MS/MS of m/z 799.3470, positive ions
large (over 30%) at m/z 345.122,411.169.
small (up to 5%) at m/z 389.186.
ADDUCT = [2M+Na]+
NEUTRAL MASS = 388.1787
FORMULA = C24H24N2O3
FRAGMENTS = 411.169 C24H24N2NaO3+; 345.122 C19H18N2NaO3+
SMILES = CN(CCc1cccc2ccccc12)C(=O)CN1C(=O)C2C3C=CC(C3)C2C1=O
INSTRUMENT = Bruker timsTOF Pro 2
COLLISION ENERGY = 40 eV
CCS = 268.7
